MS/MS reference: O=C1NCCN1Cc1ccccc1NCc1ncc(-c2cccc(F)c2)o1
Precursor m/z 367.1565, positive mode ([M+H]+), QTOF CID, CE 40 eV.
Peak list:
MINOR, 0-5% | 158.083 [C10H10N2+],136.056 [C8H7FN+],123.025
INTERMEDIATE, 5-30% | 281.109 [C17H14FN2O+],176.051 [C10H7FNO+],157.076 [C10H9N2+],109.045 [C7H6F+],91.055 [C7H7+]
DOMINANT, 30-100% | 164.051 [C9H7FNO+],121.045,118.066 [C8H8N+],99.056 [C4H7N2O+]
CCS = 188.2
